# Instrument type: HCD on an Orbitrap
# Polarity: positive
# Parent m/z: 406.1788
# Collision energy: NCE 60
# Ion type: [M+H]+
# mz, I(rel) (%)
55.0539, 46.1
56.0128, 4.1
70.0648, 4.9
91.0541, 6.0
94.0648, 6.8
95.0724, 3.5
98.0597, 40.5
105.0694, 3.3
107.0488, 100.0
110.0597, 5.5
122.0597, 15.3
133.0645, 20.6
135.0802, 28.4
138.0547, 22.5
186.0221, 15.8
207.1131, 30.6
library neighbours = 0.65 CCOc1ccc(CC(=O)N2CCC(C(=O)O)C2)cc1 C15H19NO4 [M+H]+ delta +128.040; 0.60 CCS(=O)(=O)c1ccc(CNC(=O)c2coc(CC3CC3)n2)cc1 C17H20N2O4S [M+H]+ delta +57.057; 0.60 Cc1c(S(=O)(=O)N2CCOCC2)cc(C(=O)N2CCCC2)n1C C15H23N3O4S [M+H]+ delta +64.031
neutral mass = 405.1722
formula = C20H27N3O4S
smiles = CCOc1ccc(CNS(=O)(=O)c2cc(C(=O)N3CCCC3)n(C)c2C)cc1
name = N-[(4-ETHOXYPHENYL)METHYL]-1,2-DIMETHYL-5-(PYRROLIDINE-1-CARBONYL)-1H-PYRROLE-3-SULFONAMIDE
